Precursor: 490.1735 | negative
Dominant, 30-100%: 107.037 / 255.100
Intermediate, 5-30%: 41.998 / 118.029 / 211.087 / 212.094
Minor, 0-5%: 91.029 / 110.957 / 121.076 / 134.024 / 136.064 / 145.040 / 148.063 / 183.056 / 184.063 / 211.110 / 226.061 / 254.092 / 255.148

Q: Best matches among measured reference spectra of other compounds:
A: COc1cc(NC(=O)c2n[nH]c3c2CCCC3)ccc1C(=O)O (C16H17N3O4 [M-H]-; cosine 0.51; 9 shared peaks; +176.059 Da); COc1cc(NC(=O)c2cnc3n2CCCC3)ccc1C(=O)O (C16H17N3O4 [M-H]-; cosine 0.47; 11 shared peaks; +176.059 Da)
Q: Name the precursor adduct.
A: [M+HCOO]-
Q: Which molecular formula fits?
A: C24H23N5O4
Q: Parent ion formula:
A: C25H24N5O6-
Q: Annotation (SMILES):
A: COc1ccc(-c2nnc(COc3ccc(NC(=O)c4n[nH]c5c4CCCC5)cc3)o2)cc1
Q: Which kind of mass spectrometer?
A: Orbitrap ID-X
Q: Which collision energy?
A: NCE 60%
